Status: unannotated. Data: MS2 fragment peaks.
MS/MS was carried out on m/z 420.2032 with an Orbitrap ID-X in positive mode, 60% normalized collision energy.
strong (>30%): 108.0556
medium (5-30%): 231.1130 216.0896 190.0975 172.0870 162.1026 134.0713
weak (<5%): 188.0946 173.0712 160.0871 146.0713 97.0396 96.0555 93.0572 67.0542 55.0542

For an [M+H]+ ion, the uncharged species has mass 420.2032 - 1.0073 = 419.1959 Da.
Considering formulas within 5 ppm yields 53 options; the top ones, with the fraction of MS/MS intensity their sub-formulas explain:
C23H25N5O3 +0.4 ppm, 100%
C20H26FN5O4 -2.3 ppm, 100%
C18H26ClN9O +2.5 ppm, 100%
C17H26N9O2P +2.9 ppm, 100%
Rather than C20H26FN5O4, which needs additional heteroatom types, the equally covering C23H25N5O3 is selected (+0.4 ppm, RDBE 14).
MS2 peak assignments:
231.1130 C13H15N2O2+, loss of C10H11N3O
216.0896 C12H12N2O2+, loss of C11H14N3O
190.0975 C10H12N3O+, loss of C13H14N2O2
172.0870 C10H10N3+, loss of C13H16N2O3
162.1026 C9H12N3+, loss of C14H14N2O3
134.0713 C7H8N3+, loss of C16H18N2O3
108.0556 C5H6N3+, loss of C18H20N2O3
Portions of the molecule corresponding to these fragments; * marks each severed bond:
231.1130 *Nc1cccc(-c2cc(OC)cc(OC)c2)n1
190.0975 *C(=O)C1CCN(c2cnccn2)CC1
162.1026 *C1CCN(c2cnccn2)CC1
The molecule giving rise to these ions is COc1cc(OC)cc(-c2cccc(NC(=O)C3CCN(c4cnccn4)CC3)n2)c1 (C23H25N5O3).
